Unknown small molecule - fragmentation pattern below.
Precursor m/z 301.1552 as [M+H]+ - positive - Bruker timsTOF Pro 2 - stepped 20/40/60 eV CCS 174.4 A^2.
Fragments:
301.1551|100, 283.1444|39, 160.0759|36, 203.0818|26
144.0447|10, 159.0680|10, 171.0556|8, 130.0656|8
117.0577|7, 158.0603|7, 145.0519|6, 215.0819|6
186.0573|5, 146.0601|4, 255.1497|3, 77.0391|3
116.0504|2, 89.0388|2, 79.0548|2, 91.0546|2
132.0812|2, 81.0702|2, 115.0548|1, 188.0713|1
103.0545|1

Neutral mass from [M+H]+: 301.1552 - 1.0073 = 300.1479 Da.
Within 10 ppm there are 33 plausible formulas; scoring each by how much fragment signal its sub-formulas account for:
C10H20N8OS -0.5 ppm, 84%
C8H22FN6O3P +1.4 ppm, 84%
C17H20N2O3 +1.8 ppm, 96%
Only C17H20N2O3 explains m/z 255.1497, assigning it to C16H19N2O+; C10H20N8OS does not.
Most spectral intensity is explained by C17H20N2O3; it sits at +1.8 ppm with RDBE 9.
Product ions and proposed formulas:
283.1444 C17H19N2O2+, loss of water (H2O)
203.0818 C11H11N2O2+, loss of C6H10O
171.0556 C10H7N2O+, loss of C7H14O2
160.0759 C10H10NO+, loss of C7H11NO2
159.0680 C10H9NO+, loss of C7H12NO2
144.0447 C9H6NO+, loss of C8H15NO2
130.0656 C9H8N+, loss of C8H13NO3
Spectrum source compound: Cn1c(C(=O)NCC2(O)CCCC2)cc(=O)c2ccccc21, C17H20N2O3.
